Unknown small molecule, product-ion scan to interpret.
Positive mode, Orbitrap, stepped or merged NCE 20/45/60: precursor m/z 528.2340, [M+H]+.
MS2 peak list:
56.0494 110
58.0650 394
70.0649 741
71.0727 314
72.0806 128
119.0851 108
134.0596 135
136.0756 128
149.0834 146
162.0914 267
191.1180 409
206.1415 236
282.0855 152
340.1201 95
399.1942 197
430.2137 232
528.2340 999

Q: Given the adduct [M+H]+, what is the neutral mass? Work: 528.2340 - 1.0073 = 527.2267 Da.
Accurate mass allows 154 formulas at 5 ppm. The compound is C26H28F3N7O2 (+2.0 ppm, 15 rings plus double bonds).
So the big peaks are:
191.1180 C11H15N2O+, loss of C15H14F3N5O
162.0914 C10H12NO+, loss of C16H17F3N6O
71.0727 C4H9N+, loss of C22H20F3N6O2
70.0649 C4H8N+, loss of C22H21F3N6O2
58.0650 C3H8N+, loss of C23H21F3N6O2
Spectrum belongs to DCLK1-IN-1 (C26H28F3N7O2); structure given as COc1cc(N2CCN(C)CC2)ccc1Nc1ncc2c(n1)N(C)c1ccccc1C(=O)N2CC(F)(F)F.
